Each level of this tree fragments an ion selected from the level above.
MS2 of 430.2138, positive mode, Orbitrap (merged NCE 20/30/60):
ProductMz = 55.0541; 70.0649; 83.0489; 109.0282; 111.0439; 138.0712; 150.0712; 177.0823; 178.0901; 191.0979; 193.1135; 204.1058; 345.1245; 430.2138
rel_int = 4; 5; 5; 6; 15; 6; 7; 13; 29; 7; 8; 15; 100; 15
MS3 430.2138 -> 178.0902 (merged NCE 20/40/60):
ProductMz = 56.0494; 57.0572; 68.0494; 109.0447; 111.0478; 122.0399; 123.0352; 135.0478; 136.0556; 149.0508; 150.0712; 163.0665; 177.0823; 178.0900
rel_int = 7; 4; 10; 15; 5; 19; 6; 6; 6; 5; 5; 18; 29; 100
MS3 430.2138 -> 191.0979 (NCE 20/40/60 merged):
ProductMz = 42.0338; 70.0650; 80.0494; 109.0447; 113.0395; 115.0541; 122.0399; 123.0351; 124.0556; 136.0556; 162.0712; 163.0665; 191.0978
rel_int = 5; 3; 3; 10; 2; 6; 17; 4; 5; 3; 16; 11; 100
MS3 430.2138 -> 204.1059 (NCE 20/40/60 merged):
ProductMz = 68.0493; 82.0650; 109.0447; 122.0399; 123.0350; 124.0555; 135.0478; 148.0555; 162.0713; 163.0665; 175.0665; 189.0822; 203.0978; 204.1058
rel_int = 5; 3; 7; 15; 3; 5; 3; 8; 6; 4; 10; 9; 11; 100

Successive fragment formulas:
C23H29FN3O4+ -(C13H18NO4)-> C10H11FN2+
C23H29FN3O4+ -(C12H17NO4)-> C11H12FN2+
- Identify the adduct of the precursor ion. [M+H]+
- What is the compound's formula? C23H28FN3O4
- Canonical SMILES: O=C(COc1coc(CN2CCN(c3ccccc3F)CC2)cc1=O)NC1CCCC1
